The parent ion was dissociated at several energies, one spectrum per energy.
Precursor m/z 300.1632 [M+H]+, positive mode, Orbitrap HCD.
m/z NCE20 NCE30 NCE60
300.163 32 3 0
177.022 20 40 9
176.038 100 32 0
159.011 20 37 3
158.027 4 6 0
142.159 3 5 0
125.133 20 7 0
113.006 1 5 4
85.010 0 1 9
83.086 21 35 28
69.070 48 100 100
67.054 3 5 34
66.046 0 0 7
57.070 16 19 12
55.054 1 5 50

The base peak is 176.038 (C6H10NO3S+) when the collision energy is low and 69.070 (C5H9+) when it is high.
1. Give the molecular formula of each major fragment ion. 176.038 C6H10NO3S+; 159.011 C6H7O3S+; 125.133 C9H17+; 83.086 C6H11+; 69.070 C5H9+; 67.054 C5H7+; 57.070 C4H9+; 55.054 C4H7+
2. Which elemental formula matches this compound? C15H25NO3S
3. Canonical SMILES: CCC(NC(=O)CC1C=CS(=O)(=O)C1)C1CCCCC1
